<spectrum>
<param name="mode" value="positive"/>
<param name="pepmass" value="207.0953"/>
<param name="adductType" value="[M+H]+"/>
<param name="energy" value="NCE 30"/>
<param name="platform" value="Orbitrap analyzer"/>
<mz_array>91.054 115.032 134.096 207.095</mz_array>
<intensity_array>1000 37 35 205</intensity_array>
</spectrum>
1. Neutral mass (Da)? 206.0878
2. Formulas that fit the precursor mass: C11H14N2S (+1.2 ppm), C10H16ClFO (+3.2 ppm), C9H16FO2P (+4.0 ppm), C8H15FN2OS (-4.3 ppm)
3. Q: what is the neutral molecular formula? C11H14N2S
4. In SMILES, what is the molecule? CSC1=NCCN1Cc1ccccc1
